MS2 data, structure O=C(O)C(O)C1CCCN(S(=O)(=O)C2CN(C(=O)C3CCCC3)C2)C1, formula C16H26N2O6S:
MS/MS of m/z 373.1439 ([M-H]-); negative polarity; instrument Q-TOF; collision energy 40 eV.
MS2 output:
strong (>30%): 158.0825 112.0772 83.0511
medium (5-30%): 152.1085 257.0967 216.0707 373.1448 232.0662 100.0771 167.1178 299.1442 327.1392 193.1342 156.0663
weak (<5%): 315.1360 64.9709
Collision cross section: 186.7
